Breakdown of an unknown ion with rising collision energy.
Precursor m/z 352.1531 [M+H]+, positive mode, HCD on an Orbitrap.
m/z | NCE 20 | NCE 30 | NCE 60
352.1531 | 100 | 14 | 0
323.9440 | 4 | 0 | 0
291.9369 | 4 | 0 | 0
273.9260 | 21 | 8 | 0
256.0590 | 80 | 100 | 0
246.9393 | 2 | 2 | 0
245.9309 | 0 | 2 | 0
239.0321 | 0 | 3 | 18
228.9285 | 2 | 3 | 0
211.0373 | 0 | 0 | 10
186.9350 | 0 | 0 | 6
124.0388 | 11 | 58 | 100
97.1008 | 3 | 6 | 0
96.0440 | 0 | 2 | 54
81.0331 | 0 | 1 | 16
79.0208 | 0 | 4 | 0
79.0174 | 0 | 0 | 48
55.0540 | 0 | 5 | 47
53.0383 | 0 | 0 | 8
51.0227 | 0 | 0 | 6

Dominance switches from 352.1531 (C16H22F4NO3+) to 124.0388 (C6H6NO2+) across the collision energy range.
Fragments: 256.0590 C9H10F4NO3+; 239.0321 C9H7F4O3+; 211.0373 C8H7F4O2+; 124.0388 C6H6NO2+; 96.0440 C5H6NO+; 81.0331 C5H5O+; 79.0174 C5H3O+; 55.0540 C4H7+
Formula: C16H21F4NO3
Smiles: O=C(NC1CCCCCC1)c1ccc(COCC(F)(F)C(F)F)o1
